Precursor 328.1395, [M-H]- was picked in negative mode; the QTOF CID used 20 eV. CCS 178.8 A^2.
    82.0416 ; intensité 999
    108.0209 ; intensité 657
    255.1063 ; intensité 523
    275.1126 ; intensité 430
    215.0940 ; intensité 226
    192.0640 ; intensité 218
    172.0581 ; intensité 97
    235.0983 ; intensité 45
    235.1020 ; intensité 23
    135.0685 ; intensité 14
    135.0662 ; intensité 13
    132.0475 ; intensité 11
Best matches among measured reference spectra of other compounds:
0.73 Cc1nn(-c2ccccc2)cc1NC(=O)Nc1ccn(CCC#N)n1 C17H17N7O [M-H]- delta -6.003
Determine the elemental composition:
C14H18F3N5O
Can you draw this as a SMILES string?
N#CCCn1ccc(NC(=O)NC(C2CCCC2)C(F)(F)F)n1
